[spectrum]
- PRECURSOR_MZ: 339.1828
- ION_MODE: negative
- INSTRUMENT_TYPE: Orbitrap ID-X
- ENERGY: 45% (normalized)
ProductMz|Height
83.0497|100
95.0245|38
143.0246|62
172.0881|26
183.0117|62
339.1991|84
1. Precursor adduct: [M-H]-
2. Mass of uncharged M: 340.1899
3. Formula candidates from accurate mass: C19H24N4O2 (+0.4 ppm), C18H28O6 (+4.4 ppm), C12H21FN10O (+5.0 ppm); 20 CHNOPSFCl formulas within 5 ppm
4. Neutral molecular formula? C19H24N4O2
5. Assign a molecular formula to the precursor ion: C19H23N4O2-
6. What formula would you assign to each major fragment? 172.0881 C10H10N3-, 95.0245 C4H3N2O-, 83.0497 C5H7O-
7. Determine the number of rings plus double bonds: 10
8. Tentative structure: Cn1cc(NC(=O)N2CCOC3(CCCC3)C2)c(-c2ccccc2)n1
